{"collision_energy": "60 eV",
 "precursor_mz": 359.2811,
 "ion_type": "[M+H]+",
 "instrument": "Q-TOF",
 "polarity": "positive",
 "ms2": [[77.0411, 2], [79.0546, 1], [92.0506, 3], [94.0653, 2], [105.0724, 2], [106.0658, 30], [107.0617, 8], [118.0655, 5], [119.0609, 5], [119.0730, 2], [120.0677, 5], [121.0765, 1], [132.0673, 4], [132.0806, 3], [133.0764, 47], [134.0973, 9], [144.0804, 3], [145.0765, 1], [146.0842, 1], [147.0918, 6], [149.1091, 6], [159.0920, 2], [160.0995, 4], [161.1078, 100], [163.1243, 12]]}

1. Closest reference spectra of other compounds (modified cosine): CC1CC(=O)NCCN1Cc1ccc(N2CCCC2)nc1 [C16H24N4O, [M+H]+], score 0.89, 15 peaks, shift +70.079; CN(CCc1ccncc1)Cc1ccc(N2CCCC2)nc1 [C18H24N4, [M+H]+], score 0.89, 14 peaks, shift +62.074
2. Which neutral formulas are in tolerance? C21H34N4O (+1.6 ppm), C11H32F2N10O (+2.7 ppm), C21H42S2 (+2.9 ppm), C20H38O5 (+5.3 ppm), C21H39FOS (+9.1 ppm); 11 CHNOPSFCl formulas within 10 ppm
3. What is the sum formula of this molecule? C21H34N4O
4. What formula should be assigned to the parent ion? C21H35N4O+
5. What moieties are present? alcohol, secondary amine, tertiary amine, pyridine, pyrrolidine
6. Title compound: (6R,7R)-2-methyl-1-(propan-2-yl)-7-({[6-(pyrrolidin-1-yl)pyridin-3-yl]methyl}amino)-2-azaspiro[3.4]octan-6-ol
7. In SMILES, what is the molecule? CC(C)C1N(C)CC12CC(O)C(NCc1ccc(N3CCCC3)nc1)C2
